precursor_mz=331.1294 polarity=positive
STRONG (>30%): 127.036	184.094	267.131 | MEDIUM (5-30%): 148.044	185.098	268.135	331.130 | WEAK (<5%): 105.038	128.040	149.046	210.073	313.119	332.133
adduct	[M+H]+
candidate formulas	C15H20F2N2O2S (+2.3 ppm), C20H17F3O (-3.1 ppm), C17H27ClS2 (-6.5 ppm); 64 CHNOPSFCl formulas within 10 ppm
formula	C15H20F2N2O2S
fragments	313.119 C15H19F2N2OS+, 267.131 C14H17F2N2O+, 210.073 C11H10F2NO+, 184.094 C10H12F2N+, 148.044 C5H10NO2S+, 127.036 C7H5F2+
smiles	C1CC1N(Cc1c(F)cccc1F)C(=O)NC(C)CS(C)=O
instrument	Bruker timsTOF Pro 2
collision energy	20 eV
ccs	168.7
